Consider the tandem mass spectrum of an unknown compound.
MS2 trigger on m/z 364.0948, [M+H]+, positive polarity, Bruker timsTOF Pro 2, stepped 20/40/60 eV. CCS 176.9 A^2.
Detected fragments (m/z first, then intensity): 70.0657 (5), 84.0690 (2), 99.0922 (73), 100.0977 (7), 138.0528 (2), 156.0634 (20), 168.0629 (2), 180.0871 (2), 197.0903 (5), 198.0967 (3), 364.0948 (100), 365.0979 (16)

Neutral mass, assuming [M+H]+: 364.0948 - 1.0073 = 363.0875 Da.
Accurate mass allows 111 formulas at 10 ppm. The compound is C14H16F3N3O3S (+3.0 ppm, 7 rings plus double bonds).
Main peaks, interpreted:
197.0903 C7H12F3N2O+, loss of C7H5NO2S
156.0634 C5H9F3NO+, loss of C9H8N2O2S
99.0922 C5H11N2+, loss of C9H6F3NO3S
70.0657 C4H8N+, loss of C10H9F3N2O3S
Structural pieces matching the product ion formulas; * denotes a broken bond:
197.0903 *N1CCN(CC(O)C(F)(F)F)CC1
99.0922 *CN1CCN(*)CC1
Structure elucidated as N#Cc1ccccc1S(=O)(=O)N1CCN(CC(O)C(F)(F)F)CC1; its formula is C14H16F3N3O3S.
Spatial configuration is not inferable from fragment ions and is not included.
